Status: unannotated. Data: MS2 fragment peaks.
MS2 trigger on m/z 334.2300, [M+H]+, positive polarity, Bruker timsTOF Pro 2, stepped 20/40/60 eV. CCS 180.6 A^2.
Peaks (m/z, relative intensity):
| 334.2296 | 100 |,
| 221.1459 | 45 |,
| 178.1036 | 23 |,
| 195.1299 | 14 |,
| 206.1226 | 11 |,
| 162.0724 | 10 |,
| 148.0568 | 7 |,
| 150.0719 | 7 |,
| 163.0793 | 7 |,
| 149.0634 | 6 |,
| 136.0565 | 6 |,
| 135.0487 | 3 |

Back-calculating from [M+H]+, 334.2300 - 1.0073 yields a neutral mass of 333.2227 Da.
Of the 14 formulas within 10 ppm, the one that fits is C19H28FN3O (+3.2 ppm, RDBE 7).
The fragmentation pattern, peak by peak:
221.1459 C13H18FN2+, loss of C6H11NO
206.1226 C12H15FN2+, loss of C7H14NO
195.1299 C11H16FN2+, loss of C8H13NO
178.1036 C11H13FN+, loss of C8H16N2O
163.0793 C10H10FN+, loss of C9H19N2O
162.0724 C10H9FN+, loss of C9H20N2O
150.0719 C9H9FN+, loss of C10H20N2O
149.0634 C9H8FN+, loss of C10H21N2O
148.0568 C9H7FN+, loss of C10H22N2O
These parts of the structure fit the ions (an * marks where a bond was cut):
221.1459 *C(C)c1cc(F)ccc1N1CCN(C)CC1
195.1299 *c1cc(F)ccc1N1CCN(C)CC1
Everything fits C(C)(NC(=O)C1CCCC1)c1cc(F)ccc1N1CCN(C)CC1, a C19H28FN3O molecule.
